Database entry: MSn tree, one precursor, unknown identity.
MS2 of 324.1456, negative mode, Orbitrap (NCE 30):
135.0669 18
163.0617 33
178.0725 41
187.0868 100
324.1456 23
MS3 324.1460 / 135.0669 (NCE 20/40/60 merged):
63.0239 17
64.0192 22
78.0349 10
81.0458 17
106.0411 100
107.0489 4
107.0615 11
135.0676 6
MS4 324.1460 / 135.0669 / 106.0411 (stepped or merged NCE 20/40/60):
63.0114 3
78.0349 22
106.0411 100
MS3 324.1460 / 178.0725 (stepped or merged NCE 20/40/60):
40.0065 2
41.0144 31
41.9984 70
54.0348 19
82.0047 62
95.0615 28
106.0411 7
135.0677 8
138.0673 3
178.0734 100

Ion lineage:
C17H18N5O2-, minus C11H11NO2 gives C6H7N4-, minus CH3N gives C5H4N3-
C17H18N5O2-, minus C10H10O gives C7H8N5O-
Question: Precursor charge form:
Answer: [M-H]-
Question: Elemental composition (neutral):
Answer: C17H19N5O2
Question: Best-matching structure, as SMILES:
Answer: Cc1cc(-c2nnc(NC(=O)Cc3ccc(C)c(C)c3)o2)n(C)n1
